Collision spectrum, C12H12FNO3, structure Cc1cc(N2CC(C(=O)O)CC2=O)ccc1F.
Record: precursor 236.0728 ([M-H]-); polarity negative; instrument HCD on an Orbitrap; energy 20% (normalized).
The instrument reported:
      m/e Abundance       ion
=============================
 192.0826       100 C11H11FNO-
  99.0086        75   C4H3O3-
 236.0722        70 C12H11FNO3-
 206.0618        15 C11H9FNO2-
